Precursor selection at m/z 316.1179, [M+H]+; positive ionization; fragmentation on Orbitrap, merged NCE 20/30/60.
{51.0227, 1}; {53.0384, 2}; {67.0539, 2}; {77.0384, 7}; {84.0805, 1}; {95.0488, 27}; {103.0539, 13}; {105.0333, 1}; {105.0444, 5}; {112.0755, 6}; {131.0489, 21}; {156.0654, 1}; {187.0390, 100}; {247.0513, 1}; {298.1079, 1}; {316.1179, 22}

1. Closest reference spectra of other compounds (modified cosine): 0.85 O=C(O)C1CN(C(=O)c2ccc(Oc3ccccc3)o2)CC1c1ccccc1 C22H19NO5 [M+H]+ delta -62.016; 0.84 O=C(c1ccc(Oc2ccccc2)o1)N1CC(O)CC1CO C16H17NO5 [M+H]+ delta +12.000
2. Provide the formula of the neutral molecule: C17H17NO5
3. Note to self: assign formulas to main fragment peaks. 187.0390 C11H7O3+; 131.0489 C9H7O+; 112.0755 C6H10NO+; 95.0488 C6H7O+; 77.0384 C6H5+
4. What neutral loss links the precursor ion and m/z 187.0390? C6H11NO2
5. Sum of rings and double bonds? 10
6. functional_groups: carboxylic acid; amide; benzene ring; piperidine; furan
7. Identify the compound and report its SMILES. O=C(O)C1CCN(C(=O)c2ccc(Oc3ccccc3)o2)CC1
